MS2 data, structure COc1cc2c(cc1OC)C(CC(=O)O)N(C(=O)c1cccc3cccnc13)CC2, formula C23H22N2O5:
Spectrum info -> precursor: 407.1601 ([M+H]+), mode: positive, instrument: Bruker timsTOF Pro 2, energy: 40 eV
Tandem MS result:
strong (>30%): 156.045 [C10H6NO+]
medium (5-30%): 128.050 [C9H6N+] 191.107 [C12H15O2+] 216.102 [C13H14NO2+]
weak (<5%): 160.088 [C11H12O+] 176.083 [C11H12O2+] 185.084 [C12H11NO+] 189.091 [C12H13O2+] 192.104 217.092
CCS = 197.9
